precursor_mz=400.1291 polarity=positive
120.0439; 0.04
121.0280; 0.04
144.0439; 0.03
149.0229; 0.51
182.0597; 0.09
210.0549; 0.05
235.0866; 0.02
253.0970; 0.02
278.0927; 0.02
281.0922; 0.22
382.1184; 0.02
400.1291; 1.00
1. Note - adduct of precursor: [M+H]+
2. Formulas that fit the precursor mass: C23H17N3O4 (-0.2 ppm), C14H27FN3O3PS2 (+0.7 ppm), C20H18FN3O5 (-3.1 ppm), C22H22ClNO4 (-4.8 ppm); 80 CHNOPSFCl formulas within 5 ppm
3. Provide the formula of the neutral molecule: C23H17N3O4
4. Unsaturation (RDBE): 17
5. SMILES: Cc1nc2ccccc2c(=O)n1-c1cccc(NC(=O)c2ccc3c(c2)OCO3)c1
6. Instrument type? Orbitrap ID-X
7. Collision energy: stepped or merged NCE 20/60
